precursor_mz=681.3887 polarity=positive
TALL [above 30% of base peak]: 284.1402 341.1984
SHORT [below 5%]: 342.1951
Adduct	[2M+H]+
Formula	C19H24N4O2
Precursor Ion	C38H49N8O4+
Smiles	Cc1n[nH]c(C(C)C)c1C(=O)NCc1ccc(C(=O)NC2CC2)cc1
Instrument	Bruker timsTOF Pro 2
Collision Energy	40 eV
Ccs	263.9
